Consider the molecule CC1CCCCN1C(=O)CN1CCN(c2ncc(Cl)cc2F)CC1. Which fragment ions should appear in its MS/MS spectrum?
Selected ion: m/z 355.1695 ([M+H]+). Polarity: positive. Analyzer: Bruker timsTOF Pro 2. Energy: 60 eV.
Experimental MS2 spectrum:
strong (>30%): 213.047 199.044 [C9H9ClFN2+] 198.024 [C8H6ClFN3+] 173.028 [C7H7ClFN2+] 171.013 [C7H5ClFN2+] 129.986 [C5H2ClFN+] 82.066 [C5H8N+]
CCS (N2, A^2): 189.4
